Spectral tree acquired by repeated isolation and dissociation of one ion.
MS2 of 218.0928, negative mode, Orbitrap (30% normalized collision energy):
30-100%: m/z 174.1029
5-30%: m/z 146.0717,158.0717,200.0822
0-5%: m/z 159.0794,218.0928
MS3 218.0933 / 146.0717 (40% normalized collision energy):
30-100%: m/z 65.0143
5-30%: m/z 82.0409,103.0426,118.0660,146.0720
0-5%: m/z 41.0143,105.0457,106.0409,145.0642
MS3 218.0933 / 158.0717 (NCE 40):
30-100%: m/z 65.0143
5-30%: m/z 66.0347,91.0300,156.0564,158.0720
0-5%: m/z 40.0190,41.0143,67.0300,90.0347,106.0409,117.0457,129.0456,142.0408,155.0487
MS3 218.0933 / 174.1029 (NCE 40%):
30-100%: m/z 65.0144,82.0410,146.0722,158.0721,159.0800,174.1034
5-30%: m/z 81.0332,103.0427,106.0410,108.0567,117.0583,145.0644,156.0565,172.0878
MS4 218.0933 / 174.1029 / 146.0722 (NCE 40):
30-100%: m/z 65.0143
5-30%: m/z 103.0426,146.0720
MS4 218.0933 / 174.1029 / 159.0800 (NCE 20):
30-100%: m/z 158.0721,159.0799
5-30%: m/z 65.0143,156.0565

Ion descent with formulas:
C11H12N3O2-, minus C3H4O2 gives C8H8N3-
C11H12N3O2-, minus C2H4O2 gives C9H8N3-
C11H12N3O2-, minus CO2 gives C10H12N3-, minus C2H4 gives C8H8N3-
C11H12N3O2-, minus CO2 gives C10H12N3-, minus CH3 gives C9H9N3-
By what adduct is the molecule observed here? [M-H]-. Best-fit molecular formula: C11H13N3O2. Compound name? 3-{5,7-dimethylpyrazolo[1,5-a]pyrimidin-6-yl}propanoic acid. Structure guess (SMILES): n1c(C)c(CCC(=O)O)c(C)n2nccc12.
